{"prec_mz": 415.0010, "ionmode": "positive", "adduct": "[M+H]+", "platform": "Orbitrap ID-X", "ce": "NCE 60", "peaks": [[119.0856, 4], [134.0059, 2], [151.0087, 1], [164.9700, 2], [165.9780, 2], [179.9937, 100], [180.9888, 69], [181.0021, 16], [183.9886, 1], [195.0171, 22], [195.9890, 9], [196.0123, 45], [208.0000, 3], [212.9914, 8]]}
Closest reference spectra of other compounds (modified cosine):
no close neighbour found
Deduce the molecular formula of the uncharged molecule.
C16H15ClN2O3S3
Write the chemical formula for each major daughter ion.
196.0123 C8H8N2S2+; 180.9888 C7H5N2S2+; 179.9937 C8H6NS2+
Compound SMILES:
CSc1nc2ccc(S(=O)(=O)NCCOc3ccc(Cl)cc3)cc2s1
Q: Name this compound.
N-[2-(4-chlorophenoxy)ethyl]-2-(methylsulfanyl)-1,3-benzothiazole-6-sulfonamide
